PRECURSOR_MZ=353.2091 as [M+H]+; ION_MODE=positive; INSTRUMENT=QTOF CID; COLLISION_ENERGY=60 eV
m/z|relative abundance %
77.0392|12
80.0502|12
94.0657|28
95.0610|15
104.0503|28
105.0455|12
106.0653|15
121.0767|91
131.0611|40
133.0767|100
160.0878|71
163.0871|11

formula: C19H24N6O
smiles: c1c(C)nc(NCC2CCC(=O)N(C)C2c2cnn(C)c2)c(C#N)c1C
